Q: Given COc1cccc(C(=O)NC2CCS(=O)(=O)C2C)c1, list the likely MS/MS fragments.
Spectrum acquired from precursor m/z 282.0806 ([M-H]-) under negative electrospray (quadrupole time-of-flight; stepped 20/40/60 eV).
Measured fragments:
mz: 63.964,93.002,107.050,150.056,190.087,206.083,218.118,282.081
rel_int: 0.10,0.08,0.04,0.26,0.15,0.18,0.48,1.00
ion: O2S-,C2H5O2S-,C7H7O-,C8H8NO2-,C11H12NO2-,-,C13H16NO2-,C13H16NO4S-
Collision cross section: 166.4
